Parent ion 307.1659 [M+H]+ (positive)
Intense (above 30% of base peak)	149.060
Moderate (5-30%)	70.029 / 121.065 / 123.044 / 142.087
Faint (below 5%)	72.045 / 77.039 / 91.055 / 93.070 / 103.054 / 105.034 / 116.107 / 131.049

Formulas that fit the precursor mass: C16H22N2O4 (+2.2 ppm), C19H21F3 (-3.0 ppm), C11H22F4N2O3 (+6.4 ppm), C11H20F2N6O2 (-9.7 ppm); 24 CHNOPSFCl formulas within 10 ppm
From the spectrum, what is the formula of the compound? C16H22N2O4
Annotated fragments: 149.060 C9H9O2+, 142.087 C7H12NO2+, 123.044 C7H7O2+, 121.065 C8H9O+, 70.029 C3H4NO+
Proposed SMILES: CCC1CN(C(=O)NCc2ccc3c(c2)OCCO3)CCO1
MS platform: Bruker timsTOF Pro 2
Energy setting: 40 eV
Collision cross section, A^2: 176.1
